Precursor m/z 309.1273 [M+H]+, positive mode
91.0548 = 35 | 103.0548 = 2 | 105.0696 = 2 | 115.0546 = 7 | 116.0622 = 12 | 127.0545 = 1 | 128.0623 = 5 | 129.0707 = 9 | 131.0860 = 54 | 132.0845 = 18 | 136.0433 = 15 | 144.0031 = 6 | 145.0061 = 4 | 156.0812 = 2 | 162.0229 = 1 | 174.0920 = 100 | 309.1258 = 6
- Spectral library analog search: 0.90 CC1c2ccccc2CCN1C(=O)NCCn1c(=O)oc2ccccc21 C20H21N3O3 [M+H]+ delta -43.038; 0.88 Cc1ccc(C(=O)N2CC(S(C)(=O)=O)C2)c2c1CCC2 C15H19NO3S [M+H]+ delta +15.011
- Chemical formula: C15H20N2O3S
- Main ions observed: 174.0920 C11H12NO+; 136.0433 C4H10NO2S+; 131.0860 C10H11+; 116.0622 C9H8+; 91.0548 C7H7+
- Do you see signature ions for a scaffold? 91.0548 = benzyl/tropylium
- Structure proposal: CC1c2ccccc2CCN1C(=O)N1CCS(=O)(=O)CC1
- Instrument: Bruker timsTOF Pro 2
- Energy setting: stepped 20/40/60 eV
- CCS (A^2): 167.2
